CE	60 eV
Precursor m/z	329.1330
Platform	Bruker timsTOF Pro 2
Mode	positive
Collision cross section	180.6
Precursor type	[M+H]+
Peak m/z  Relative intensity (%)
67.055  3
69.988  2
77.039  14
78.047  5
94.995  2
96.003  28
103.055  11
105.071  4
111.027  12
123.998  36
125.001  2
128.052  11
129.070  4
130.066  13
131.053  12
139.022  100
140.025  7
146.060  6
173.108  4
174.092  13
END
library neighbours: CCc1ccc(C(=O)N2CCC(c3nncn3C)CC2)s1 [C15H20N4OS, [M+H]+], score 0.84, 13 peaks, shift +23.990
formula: C18H20N2O2S
fragments: 139.022 C7H7OS+, 130.066 C9H8N+, 123.998 C6H4OS+, 96.003 C5H4S+, 77.039 C6H5+
diagnostic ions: 77.039 = phenyl
smiles: CCc1ccc(C(=O)NCCN2CCc3ccccc3C2=O)s1
